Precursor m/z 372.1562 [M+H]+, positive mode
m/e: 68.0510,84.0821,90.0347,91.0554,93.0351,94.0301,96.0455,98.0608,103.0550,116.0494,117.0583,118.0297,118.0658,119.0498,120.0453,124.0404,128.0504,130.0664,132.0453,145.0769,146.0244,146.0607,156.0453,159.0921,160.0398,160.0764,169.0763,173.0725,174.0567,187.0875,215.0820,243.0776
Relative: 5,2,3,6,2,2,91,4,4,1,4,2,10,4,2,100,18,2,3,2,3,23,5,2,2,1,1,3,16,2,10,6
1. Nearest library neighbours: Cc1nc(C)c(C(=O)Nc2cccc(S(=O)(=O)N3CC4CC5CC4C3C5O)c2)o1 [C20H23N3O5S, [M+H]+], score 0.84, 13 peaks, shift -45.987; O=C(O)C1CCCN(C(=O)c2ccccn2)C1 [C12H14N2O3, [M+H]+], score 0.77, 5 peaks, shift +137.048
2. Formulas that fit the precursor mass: C19H21N3O5 (+2.2 ppm), C11H26ClN7O3S (-4.6 ppm), C13H22N7O4P (+4.9 ppm), C11H24Cl2FN9 (-7.1 ppm), C22H23F2NS (-8.1 ppm); 81 CHNOPSFCl formulas within 10 ppm
3. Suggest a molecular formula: C19H21N3O5
4. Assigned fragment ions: 174.0567 C10H8NO2+; 146.0607 C9H8NO+; 128.0504 C9H6N+; 124.0404 C6H6NO2+; 96.0455 C5H6NO+
5. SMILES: c1(C)nc(C)c(C(=O)Nc2cccc(C(=O)N3CCCCC3C(=O)O)c2)o1
6. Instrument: Bruker timsTOF Pro 2
7. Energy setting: 60 eV
8. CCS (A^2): 194.4
